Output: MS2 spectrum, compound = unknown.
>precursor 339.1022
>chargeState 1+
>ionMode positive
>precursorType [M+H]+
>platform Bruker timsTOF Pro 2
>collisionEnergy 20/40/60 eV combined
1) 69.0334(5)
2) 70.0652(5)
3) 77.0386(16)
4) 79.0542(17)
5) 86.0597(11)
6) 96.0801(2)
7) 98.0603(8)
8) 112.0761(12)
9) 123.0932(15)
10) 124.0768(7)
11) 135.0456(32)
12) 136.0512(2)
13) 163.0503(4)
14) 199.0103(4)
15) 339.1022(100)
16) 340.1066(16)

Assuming [M+H]+, subtracting the adduct gives 339.1022 - 1.0073 = 338.0949 Da for the neutral.
Formula: C15H18N2O5S, +3.8 ppm, RDBE 8 (one of 92 candidates at 10 ppm).
Given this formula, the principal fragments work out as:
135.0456 C8H7O2+, loss of C7H12N2O3S
123.0932 C7H11N2+, loss of C8H8O5S
112.0761 C6H10NO+, loss of C9H9NO4S
79.0542 C6H7+, loss of C9H12N2O5S
77.0386 C6H5+, loss of C9H14N2O5S; phenyl
The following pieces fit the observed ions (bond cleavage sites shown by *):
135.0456 *c1ccc(C(=O)O)c(C)c1
Assigned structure Cc1cc(S(=O)(=O)N2CC(N3CCCC3=O)C2)ccc1C(=O)O; molecular formula C15H18N2O5S.
